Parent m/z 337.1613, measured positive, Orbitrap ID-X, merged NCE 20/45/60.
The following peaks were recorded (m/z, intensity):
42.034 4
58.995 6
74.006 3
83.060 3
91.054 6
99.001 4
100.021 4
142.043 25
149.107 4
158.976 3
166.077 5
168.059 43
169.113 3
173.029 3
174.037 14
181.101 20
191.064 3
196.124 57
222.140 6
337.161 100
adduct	[M+H]+
formula	C15H21FN6S
smiles	Cc1nnc(N2CCN(c3ncnc(C(C)(C)C)c3F)CC2)s1
